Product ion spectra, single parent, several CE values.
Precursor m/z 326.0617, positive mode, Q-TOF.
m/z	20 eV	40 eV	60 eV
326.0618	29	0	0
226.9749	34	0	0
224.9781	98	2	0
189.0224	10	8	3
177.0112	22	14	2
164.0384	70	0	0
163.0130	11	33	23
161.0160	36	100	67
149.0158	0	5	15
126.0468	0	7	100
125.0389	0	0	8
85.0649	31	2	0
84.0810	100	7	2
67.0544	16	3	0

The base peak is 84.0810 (C5H10N+) when the collision energy is low and 126.0468 (C10H6+) when it is high.
Which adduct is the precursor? [M+H]+. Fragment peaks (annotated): 224.9781 C10H6ClO2S+; 164.0384 C5H10NO3S+; 161.0160 C10H6Cl+; 126.0468 C10H6+; 85.0649 C5H9O+; 84.0810 C5H10N+; 67.0544 C5H7+. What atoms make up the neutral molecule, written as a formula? C15H16ClNO3S. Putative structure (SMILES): O=S(=O)(NCC1CCCO1)c1ccc(Cl)c2ccccc12.
